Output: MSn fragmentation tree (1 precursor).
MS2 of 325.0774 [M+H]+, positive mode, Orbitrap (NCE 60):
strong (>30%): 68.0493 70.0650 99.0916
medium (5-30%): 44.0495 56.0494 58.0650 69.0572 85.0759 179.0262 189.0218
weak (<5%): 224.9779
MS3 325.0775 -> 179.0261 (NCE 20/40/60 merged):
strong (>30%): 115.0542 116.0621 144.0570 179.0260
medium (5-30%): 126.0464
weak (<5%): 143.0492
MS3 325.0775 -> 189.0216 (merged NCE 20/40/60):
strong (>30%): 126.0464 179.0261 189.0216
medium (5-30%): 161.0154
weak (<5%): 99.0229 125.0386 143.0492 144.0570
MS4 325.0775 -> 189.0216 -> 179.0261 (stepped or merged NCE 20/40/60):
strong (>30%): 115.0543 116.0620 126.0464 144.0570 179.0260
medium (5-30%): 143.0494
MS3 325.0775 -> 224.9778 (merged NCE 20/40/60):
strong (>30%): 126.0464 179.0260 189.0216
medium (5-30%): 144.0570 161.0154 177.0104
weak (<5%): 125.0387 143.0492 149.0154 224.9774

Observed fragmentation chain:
C15H18ClN2O2S+ -(C5H12N2)-> C10H6ClO2S+
Formula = C15H17ClN2O2S
Class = Naphthalene sulfonic acids and derivatives
Smiles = O=S(=O)(c1cccc2c(Cl)cccc12)N1CCCNCC1
Name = ML-9 free base
